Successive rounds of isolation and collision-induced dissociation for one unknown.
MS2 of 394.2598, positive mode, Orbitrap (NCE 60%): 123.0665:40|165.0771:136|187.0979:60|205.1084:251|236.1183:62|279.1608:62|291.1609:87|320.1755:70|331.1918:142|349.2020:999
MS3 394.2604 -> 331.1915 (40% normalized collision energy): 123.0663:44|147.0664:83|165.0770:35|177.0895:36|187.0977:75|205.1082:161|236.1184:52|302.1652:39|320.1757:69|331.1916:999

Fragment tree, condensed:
C23H32N5O+ -(C2H9NO)-> C21H23N4+
Ionized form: [M+H]+. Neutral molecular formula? C23H31N5O. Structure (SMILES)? C1C(O)CC(CN(C)C)N1c1cc(N2CCC(=Cc3ccccc3)CC2)ncn1.
